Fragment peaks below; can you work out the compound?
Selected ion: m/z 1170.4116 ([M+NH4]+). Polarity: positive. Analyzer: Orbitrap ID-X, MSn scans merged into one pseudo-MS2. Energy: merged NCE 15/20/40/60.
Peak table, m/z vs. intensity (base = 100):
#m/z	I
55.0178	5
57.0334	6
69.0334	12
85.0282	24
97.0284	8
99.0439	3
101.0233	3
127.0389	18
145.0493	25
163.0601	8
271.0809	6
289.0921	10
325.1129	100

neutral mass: 1152.3803
formula: C42H72O36
rdbe: 7
class: Organic oxygen compounds / Organooxygen compounds
smiles: OCC1OC(OC2(COC3(COC4(COC5(COC6(COC7(CO)OC(CO)C(O)C7O)OC(CO)C(O)C6O)OC(CO)C(O)C5O)OC(CO)C(O)C4O)OC(CO)C(O)C3O)OC(CO)C(O)C2O)C(O)C(O)C1O
name: 1-Kestoheptaose
